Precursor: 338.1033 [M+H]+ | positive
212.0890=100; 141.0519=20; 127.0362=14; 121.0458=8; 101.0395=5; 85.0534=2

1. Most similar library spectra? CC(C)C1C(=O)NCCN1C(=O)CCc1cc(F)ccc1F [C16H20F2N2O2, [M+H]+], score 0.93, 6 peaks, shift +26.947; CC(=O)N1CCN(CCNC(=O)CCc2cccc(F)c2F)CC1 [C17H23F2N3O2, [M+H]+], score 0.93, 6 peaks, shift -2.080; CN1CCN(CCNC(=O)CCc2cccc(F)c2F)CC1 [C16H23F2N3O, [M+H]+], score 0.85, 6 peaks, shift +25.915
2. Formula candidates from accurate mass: C17H20FNOS2 (-3.0 ppm), C10H22Cl2FN3O4 (-3.3 ppm), C17H17F2NO2S (+3.6 ppm), C15H17FN3O3P (-9.3 ppm); 76 CHNOPSFCl formulas within 10 ppm
3. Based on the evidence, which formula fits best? C17H17F2NO2S
4. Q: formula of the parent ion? C17H18F2NO2S+
5. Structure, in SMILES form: O=S(CCNC(=O)CCc1cc(F)ccc1F)c1ccccc1
6. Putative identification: N-[2-(benzenesulfinyl)ethyl]-3-(2,5-difluorophenyl)propanamide
7. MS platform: Bruker timsTOF Pro 2
8. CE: stepped 20/40/60 eV
9. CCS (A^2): 170.5
